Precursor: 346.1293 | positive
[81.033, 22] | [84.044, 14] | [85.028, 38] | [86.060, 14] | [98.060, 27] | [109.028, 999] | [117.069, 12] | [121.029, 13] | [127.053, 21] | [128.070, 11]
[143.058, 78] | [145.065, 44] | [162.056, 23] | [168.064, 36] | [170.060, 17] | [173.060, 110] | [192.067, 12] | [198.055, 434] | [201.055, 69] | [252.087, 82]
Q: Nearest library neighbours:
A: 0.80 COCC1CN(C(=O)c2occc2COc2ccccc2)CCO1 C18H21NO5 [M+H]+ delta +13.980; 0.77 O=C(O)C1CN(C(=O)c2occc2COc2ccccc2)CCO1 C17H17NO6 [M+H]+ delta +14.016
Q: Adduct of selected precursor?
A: [M+H]+
Q: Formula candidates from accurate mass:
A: C11H25ClN3O5P (0.0 ppm), C10H17FN9O2P (-1.9 ppm), C18H19NO6 (+2.3 ppm), C13H19F4NO5 (+6.0 ppm), C14H21ClFN5S (+8.7 ppm); 65 CHNOPSFCl formulas within 10 ppm
Q: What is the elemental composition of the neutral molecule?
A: C18H19NO6
Q: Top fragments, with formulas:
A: 198.055 C12H8NO2+; 173.060 C11H9O2+; 109.028 C6H5O2+
Q: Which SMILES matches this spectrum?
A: O=C(O)CC1CN(C(=O)c2occc2COc2ccccc2)CCO1
Q: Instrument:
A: Bruker timsTOF Pro 2
Q: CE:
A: 40 eV
Q: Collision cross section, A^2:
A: 180.8
